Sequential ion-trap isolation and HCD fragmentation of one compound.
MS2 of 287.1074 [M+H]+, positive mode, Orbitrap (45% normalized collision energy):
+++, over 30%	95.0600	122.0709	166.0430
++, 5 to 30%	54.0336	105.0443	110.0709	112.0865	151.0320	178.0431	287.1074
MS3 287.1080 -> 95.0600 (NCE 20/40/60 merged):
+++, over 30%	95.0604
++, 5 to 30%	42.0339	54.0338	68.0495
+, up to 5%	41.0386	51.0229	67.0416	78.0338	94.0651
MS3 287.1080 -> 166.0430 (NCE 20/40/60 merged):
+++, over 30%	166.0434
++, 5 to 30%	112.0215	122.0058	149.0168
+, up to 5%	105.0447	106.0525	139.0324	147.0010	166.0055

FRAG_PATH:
C13H15N6S+ -(C8H8N4S)-> C5H7N2+
C13H15N6S+ -(C6H7N3)-> C7H8N3S+
Formula: C13H14N6S
Smiles: Cc1csc2ncnc(N3Cc4c(N)nn(C)c4C3)c12
Name: 1-methyl-5-{5-methylthieno[2,3-d]pyrimidin-4-yl}-1H,4H,5H,6H-pyrrolo[3,4-c]pyrazol-3-amine
